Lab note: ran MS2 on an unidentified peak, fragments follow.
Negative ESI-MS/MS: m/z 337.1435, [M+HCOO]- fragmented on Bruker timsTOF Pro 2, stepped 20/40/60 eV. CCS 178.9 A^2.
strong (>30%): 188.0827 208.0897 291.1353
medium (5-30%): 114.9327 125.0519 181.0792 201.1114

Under [M+HCOO]-, neutral M equals 337.1435 - 44.9982 = 292.1453 Da.
Mass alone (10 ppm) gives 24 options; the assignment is C13H17FN6O, error +1.7 ppm, RDBE 8.
Main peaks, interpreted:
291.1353 C13H16FN6O-, loss of formic acid from the adduct (CH2O2)
208.0897 C10H11FN3O-, loss of C4H7N3O2
188.0827 C10H10N3O-, loss of C4H8FN3O2
181.0792 C9H10FN2O-, loss of C5H8N4O2
125.0519 C6H6FN2-, loss of C8H12N4O3
Correct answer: CCc1ncnc(N2CCC(O)(Cn3ccnn3)C2)c1F with formula C13H17FN6O
The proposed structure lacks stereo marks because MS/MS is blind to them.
